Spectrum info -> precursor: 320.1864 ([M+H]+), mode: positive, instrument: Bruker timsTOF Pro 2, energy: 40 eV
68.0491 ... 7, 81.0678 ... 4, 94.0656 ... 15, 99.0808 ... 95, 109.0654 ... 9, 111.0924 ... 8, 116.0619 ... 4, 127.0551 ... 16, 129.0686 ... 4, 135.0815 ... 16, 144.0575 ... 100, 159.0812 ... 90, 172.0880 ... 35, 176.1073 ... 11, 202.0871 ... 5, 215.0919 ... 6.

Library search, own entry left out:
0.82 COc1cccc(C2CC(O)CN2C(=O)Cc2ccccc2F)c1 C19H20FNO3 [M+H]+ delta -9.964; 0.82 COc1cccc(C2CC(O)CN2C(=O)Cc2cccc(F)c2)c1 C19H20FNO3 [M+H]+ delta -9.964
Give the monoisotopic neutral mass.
319.1784
Elemental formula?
C18H25NO4
Note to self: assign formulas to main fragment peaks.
159.0812 C11H11O+; 144.0575 C10H8O+; 135.0815 C9H11O+; 127.0551 C10H7+; 99.0808 C6H11O+
What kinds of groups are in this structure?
amide; alcohol; methoxy; benzene ring; pyrrolidine
Inferred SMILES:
COc1cccc(C2CC(O)CN2C(=O)C2OC(C)CC2C)c1
